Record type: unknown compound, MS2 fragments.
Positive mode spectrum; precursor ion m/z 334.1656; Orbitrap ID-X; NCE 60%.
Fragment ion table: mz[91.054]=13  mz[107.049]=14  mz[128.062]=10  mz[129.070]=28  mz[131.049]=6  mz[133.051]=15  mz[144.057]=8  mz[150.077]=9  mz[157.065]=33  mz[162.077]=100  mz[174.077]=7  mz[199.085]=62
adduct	[M+H]+
precursor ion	C19H20N5O+
fragments	199.085 C10H9N5+, 162.077 C7H8N5+, 157.065 C11H9O+, 133.051 C6H5N4+, 129.070 C10H9+, 128.062 C10H8+, 107.049 C7H7O+, 91.054 C7H7+
diagnostic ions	91.054 = benzyl/tropylium
formula	C19H19N5O
rdbe	13
groups	aniline nitrogen; benzene ring; piperidine; pyrazole; pyrimidine
smiles	Cn1ncc2c(N3CCCC4(C=Cc5ccccc5O4)C3)ncnc21
